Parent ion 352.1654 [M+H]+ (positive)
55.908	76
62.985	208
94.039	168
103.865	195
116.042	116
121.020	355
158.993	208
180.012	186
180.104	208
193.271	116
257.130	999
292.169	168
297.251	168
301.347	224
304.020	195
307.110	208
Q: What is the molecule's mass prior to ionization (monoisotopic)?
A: 351.1583
Q: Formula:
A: C20H21N3O3
Q: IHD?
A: 12
Q: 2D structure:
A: COC1CC(COc2cccnc2)N(C(=O)c2cccc3cc[nH]c23)C1
Q: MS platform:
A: Bruker timsTOF Pro 2
Q: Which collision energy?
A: 20 eV
Q: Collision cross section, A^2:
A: 196.1
